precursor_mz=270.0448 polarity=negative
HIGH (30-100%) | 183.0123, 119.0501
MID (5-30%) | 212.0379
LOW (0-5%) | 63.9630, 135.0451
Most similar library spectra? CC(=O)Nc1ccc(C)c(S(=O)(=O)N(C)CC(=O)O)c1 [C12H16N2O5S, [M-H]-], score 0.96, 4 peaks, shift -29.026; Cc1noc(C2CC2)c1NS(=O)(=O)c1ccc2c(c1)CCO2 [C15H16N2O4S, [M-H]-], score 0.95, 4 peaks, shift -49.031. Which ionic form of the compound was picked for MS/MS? [M-H]-. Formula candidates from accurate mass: C11H13NO5S (+2.3 ppm), C14H10ClN3O (+3.1 ppm), C12H14FNOS2 (+7.3 ppm), C10H14N3O2PS (-8.7 ppm); 31 CHNOPSFCl formulas within 10 ppm. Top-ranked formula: C11H13NO5S. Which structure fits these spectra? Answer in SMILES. CN(CC(=O)O)S(=O)(=O)c1ccc2c(c1)CCO2. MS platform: Bruker timsTOF Pro 2. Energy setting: 40 eV. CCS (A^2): 162.5.
